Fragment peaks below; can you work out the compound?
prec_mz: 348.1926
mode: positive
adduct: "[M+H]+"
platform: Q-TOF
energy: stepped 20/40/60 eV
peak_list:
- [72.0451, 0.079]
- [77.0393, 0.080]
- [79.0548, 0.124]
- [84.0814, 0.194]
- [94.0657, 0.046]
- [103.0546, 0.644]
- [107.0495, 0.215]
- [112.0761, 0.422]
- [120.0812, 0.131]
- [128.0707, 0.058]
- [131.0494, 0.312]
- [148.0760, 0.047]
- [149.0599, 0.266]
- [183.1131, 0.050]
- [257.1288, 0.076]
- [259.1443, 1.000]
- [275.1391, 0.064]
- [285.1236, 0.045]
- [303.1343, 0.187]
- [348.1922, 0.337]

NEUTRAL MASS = 347.1845
PRECURSOR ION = C18H26N3O4+
FRAGMENTS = 259.1443 C15H19N2O2+; 112.0761 C6H10NO+; 103.0546 C8H7+
DIAGNOSTIC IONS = 84.0814 = tetrahydropyridinium (piperidine type), 77.0393 = phenyl
FORMULA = C18H25N3O4
RDBE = 8
GROUPS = carboxylic acid; amide; urea; benzene ring; piperidine
SMILES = CN(C)C(=O)N1CCC(C(=O)NCC(C(=O)O)c2ccccc2)CC1
NAME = 3-{[1-(dimethylcarbamoyl)piperidin-4-yl]formamido}-2-phenylpropanoic acid
